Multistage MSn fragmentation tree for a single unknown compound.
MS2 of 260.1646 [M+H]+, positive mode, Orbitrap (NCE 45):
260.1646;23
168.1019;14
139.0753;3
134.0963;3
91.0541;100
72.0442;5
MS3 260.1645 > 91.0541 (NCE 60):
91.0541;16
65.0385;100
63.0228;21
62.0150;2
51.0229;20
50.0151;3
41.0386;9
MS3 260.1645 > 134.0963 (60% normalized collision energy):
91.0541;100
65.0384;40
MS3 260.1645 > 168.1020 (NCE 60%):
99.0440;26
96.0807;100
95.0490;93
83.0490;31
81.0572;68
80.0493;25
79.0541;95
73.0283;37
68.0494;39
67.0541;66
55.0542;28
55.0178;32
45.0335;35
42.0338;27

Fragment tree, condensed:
C16H22NO2+ -(C9H15NO2)-> C7H7+
C16H22NO2+ -(C7H10O2)-> C9H12N+
C16H22NO2+ -(C7H8)-> C9H14NO2+
Candidate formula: C16H21NO2. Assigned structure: c1ccc(CN2CC3CCC(C2)C32OCCO2)cc1.
